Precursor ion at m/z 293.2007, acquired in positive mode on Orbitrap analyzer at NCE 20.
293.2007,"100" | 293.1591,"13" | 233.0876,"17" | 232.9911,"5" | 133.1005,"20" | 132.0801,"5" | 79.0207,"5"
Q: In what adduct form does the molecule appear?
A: [M+H-H2O]+
Q: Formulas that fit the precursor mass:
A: C10H24F2N8O (-0.4 ppm), C12H30N4O3S (+0.4 ppm), C20H26N2O (-1.7 ppm), C15H26F4N2 (+2.5 ppm); 6 CHNOPSFCl formulas within 5 ppm
Q: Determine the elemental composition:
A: C20H26N2O
Q: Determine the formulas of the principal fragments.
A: 133.1005 C10H13+; 132.0801 C9H10N+
Q: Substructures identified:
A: alcohol; tertiary amine; aniline nitrogen; benzene ring; piperazine
Q: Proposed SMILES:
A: Cc1ccc(C(O)CN2CCN(c3ccccc3)CC2)c(C)c1
Q: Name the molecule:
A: 1-(2,4-DIMETHYLPHENYL)-2-(4-PHENYLPIPERAZIN-1-YL)ETHAN-1-OL
